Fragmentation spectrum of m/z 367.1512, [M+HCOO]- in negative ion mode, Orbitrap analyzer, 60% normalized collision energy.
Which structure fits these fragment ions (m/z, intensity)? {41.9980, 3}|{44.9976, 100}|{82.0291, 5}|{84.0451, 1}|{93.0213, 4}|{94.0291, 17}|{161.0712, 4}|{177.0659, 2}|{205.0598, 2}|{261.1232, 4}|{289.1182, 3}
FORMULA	C16H22N2O5
FRAGMENTS	261.1232 C14H17N2O3-; 94.0291 C5H4NO-; 44.9976 CHO2-
SMILES	C1CC(Oc2cc(C(=O)NCCCC(=O)OC)ccn2)CCO1
